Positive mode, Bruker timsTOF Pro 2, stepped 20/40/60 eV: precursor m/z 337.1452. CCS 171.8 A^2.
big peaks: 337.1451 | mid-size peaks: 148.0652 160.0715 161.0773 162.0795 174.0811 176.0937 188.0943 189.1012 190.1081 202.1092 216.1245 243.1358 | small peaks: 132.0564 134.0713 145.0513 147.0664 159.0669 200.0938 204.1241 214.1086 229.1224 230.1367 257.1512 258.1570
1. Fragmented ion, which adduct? [M+H]+
2. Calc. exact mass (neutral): 336.1368
3. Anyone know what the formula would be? C14H20N6O2S
4. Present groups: aniline nitrogen; sulfonamide; piperazine; imidazole; pyrimidine
5. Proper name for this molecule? 9-cyclopropyl-6-[(3S)-4-methanesulfonyl-3-methylpiperazin-1-yl]-9H-purine
6. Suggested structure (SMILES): CC1CN(c2ncnc3c2ncn3C2CC2)CCN1S(C)(=O)=O
